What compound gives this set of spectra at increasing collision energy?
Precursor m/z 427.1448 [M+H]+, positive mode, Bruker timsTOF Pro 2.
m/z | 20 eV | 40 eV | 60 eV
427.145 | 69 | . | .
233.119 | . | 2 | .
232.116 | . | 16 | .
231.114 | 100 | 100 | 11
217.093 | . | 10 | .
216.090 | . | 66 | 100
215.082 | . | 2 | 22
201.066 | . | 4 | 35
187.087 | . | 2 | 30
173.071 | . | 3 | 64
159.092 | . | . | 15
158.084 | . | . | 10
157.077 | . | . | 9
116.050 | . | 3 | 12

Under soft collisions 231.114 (C13H15N2O2+) leads; under hard collisions 216.090 (C12H12N2O2+) leads.
fragments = 231.114 C13H15N2O2+; 216.090 C12H12N2O2+; 215.082 C12H11N2O2+; 187.087 C11H11N2O+; 116.050 C8H6N+
formula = C21H22N4O4S
smiles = O=S(=O)(Cc1ccc(C#N)cc1)NC(c1cc(OC)cc(OC)c1)c1nccn1C
